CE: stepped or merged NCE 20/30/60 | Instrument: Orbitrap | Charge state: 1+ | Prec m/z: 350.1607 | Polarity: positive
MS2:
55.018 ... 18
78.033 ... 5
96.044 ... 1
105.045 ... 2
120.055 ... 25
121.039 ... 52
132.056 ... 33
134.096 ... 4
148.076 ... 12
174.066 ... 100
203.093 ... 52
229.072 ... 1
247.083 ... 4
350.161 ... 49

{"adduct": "[M+H]+", "candidate_formulas": "C19H27NOS2 (0.0 ppm), C9H25F2N7OS2 (+1.2 ppm), C19H19N5O2 (-1.3 ppm), C14H19F4N5O (+2.4 ppm), C18H23NO6 (+2.5 ppm); 27 CHNOPSFCl formulas within 5 ppm", "formula": "C19H19N5O2", "fragments": "203.093 C10H11N4O+; 174.066 C9H8N3O+; 132.056 C7H6N3+", "smiles": "Cc1ccc(NC(=O)N2CC(c3nc(-c4cccnc4)no3)C2)cc1C"}
